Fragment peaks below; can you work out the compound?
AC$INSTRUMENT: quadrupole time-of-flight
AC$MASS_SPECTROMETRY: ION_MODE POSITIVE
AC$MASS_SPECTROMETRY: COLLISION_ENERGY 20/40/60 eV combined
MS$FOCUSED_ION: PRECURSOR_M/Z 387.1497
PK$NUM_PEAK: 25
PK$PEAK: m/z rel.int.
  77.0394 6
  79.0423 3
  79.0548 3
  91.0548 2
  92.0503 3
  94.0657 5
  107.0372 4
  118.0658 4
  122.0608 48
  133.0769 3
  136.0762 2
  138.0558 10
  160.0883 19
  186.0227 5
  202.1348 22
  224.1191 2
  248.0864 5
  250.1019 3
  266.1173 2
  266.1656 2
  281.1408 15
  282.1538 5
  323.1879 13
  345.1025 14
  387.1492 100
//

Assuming [M+H]+, subtracting the adduct gives 387.1497 - 1.0073 = 386.1424 Da for the neutral.
There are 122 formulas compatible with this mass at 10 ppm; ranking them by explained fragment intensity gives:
C16H23FN4O4S 0.0 ppm, 100%
C10H24FN8O3PS +2.7 ppm, 100%
C19H22N4O3S +3.0 ppm, 100%
C17H27N2O4PS -1.3 ppm, 99%
Result: C19H22N4O3S (+3.0 ppm, RDBE 11). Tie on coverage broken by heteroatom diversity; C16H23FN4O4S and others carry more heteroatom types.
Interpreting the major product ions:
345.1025 C16H17N4O3S+, loss of propene (C3H6)
248.0864 C12H14N3OS+, loss of C7H9NO2
202.1348 C12H16N3+, loss of C7H7NO3S
186.0227 C7H8NO3S+, loss of C12H15N3
160.0883 C9H10N3+, loss of C10H13NO3S
122.0608 C7H8NO+, loss of C12H15N3O2S
77.0394 C6H5+, loss of C13H18N4O3S; phenyl
The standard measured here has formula C19H22N4O3S and structure CCCn1c(-c2cccc(C)c2)nnc1S(=O)(=O)Cc1cccc(OC)n1.
